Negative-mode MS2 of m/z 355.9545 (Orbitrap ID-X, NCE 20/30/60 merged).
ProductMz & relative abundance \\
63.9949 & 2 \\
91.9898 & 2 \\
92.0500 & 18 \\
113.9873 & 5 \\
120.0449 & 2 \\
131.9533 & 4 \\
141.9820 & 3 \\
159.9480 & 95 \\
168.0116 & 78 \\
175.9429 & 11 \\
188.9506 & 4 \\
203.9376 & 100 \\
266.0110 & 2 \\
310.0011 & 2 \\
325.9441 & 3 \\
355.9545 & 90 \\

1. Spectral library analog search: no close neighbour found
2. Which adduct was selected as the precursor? [M-H]-
3. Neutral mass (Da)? 356.9629
4. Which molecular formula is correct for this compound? C14H9Cl2NO4S
5. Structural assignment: O=C(c1cc(Cl)c(O)c(Cl)c1)N1CS(=O)(=O)c2ccccc21
6. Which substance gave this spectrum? Dotinurad
